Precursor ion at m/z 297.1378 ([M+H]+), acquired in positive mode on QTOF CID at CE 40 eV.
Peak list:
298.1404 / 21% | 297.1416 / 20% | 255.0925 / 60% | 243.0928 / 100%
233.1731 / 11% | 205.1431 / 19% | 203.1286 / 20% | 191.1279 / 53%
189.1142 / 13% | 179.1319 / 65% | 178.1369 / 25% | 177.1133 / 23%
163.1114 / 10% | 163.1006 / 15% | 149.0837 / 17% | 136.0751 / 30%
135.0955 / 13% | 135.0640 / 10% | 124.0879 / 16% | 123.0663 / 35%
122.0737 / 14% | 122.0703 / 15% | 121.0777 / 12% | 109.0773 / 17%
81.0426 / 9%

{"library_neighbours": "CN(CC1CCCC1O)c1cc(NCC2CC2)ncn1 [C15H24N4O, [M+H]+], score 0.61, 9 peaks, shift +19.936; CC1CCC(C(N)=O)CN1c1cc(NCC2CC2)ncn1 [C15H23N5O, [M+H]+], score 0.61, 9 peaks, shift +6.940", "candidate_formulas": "C13H20N4O2S (-0.6 ppm), C12H22ClFN2O3 (+0.8 ppm), C10H22Cl2N6 (+7.5 ppm), C10H19ClF2N6 (-7.6 ppm); 28 CHNOPSFCl formulas within 10 ppm", "formula": "C13H20N4O2S", "fragments": "191.1279 C10H15N4+; 177.1133 C9H13N4+; 123.0663 C5H7N4+", "smiles": "C(Nc1cc(N2CCS(=O)(=O)C(C)C2)ncn1)C1CC1", "name": "4-{6-[(cyclopropylmethyl)amino]pyrimidin-4-yl}-2-methyl-1lambda6-thiomorpholine-1,1-dione"}
